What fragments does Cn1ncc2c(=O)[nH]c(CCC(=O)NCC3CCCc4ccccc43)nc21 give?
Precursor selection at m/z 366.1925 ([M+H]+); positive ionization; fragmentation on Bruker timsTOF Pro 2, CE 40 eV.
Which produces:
205.0725 (1000); 177.0775 (666); 159.0671 (39); 145.1015 (320); 124.0511 (60); 117.0702 (51)
Collision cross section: 188.2
